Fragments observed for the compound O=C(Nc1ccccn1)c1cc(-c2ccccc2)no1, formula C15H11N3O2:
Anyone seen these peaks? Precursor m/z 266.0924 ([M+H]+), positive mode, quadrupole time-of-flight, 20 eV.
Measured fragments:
mzs: [78.0338, 95.0610, 116.0496, 118.0659, 121.0404, 144.0452, 146.0607, 149.0351, 196.0876, 238.0973, 266.0928]
intensities: [0.04, 0.24, 0.02, 0.12, 0.87, 1.00, 0.04, 0.42, 0.03, 0.21, 0.39]
